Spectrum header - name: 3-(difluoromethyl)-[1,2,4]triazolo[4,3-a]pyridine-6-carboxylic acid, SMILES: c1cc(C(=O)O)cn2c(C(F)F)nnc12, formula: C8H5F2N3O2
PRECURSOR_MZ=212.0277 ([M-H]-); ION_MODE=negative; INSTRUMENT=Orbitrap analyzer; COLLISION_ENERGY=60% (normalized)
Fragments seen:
S over 30%: [42.9985	148.0309 [C7H3FN3-]]
M 5 to 30%: [49.0079	50.0031	74.0030	76.0187	100.0187	118.0405 [C6H4N3-]]
W up to 5%: [73.0078	91.0296	168.0370 [C7H4F2N3-]]
